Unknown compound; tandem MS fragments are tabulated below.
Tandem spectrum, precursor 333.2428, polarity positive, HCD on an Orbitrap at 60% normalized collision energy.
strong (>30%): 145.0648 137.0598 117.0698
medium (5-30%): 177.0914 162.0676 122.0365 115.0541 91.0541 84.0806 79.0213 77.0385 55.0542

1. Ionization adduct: [M+H-H2O]+
2. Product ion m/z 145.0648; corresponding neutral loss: C11H24O2
3. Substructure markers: 91.0541 = benzyl/tropylium, 77.0385 = phenyl
4. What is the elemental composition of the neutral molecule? C21H34O4
5. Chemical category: Benzenoids > Phenols > Methoxyphenols
6. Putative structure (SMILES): CCCCCCCCCC(O)CC(=O)CCc1ccc(O)c(OC)c1
7. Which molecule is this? 10-Gingerol
8. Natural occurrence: Zingiber officinale, Zingiber zerumbet
